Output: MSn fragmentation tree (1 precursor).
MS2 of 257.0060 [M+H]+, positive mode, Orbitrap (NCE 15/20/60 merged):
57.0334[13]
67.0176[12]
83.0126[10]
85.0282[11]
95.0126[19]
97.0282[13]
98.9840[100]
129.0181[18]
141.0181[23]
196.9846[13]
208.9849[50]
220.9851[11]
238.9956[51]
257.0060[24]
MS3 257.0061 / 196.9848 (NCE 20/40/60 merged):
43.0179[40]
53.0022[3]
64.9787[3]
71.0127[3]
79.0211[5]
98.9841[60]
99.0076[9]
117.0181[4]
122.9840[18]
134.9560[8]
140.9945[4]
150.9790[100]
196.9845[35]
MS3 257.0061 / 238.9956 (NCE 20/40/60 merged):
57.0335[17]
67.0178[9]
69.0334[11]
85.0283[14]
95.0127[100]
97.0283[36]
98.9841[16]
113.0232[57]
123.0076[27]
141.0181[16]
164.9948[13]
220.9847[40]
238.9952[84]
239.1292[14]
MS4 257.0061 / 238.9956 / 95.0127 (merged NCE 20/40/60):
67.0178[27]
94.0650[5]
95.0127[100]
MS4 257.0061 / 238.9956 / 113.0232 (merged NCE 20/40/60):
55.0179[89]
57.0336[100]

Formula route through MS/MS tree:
C6H10O9P+, minus C2H4O2 gives C4H6O7P+
C6H10O9P+, minus H2O gives C6H8O8P+, minus CH5O6P gives C5H3O2+
C6H10O9P+, minus H2O gives C6H8O8P+, minus CH3O5P gives C5H5O3+
Provide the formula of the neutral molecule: C6H9O9P. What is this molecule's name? L-Ascorbic acid 2-phosphate. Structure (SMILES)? O=C1OC(C(O)CO)C(O)=C1OP(=O)(O)O.
